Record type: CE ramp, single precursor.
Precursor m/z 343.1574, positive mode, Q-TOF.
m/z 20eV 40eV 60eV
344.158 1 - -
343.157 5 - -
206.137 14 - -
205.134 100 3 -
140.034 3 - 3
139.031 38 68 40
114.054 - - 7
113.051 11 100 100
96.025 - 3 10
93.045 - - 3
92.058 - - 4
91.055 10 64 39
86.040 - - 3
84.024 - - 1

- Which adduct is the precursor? [M+H]+
- Assigned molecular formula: C18H19FN4O2
- Structure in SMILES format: O=C(NCC1CC(=O)N(Cc2ccccc2)C1)Nc1ccncc1F
- Name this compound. 3-[(1-benzyl-5-oxopyrrolidin-3-yl)methyl]-1-(3-fluoropyridin-4-yl)urea
